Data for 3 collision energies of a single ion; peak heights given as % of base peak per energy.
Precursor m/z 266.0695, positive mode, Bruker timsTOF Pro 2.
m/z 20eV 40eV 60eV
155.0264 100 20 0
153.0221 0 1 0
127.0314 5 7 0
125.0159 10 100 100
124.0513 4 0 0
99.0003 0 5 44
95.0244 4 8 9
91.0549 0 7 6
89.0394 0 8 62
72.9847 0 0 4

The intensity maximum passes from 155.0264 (C8H8ClO+) at low energy to 125.0159 (C7H6Cl+) at high energy.
{"adduct": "[M+H]+", "fragments": "155.0264 C8H8ClO+, 125.0159 C7H6Cl+, 99.0003 C5H4Cl+, 89.0394 C7H5+", "formula": "C12H12ClN3O2", "smiles": "COc1cccc(Cl)c1CNC(=O)c1cc[nH]n1"}
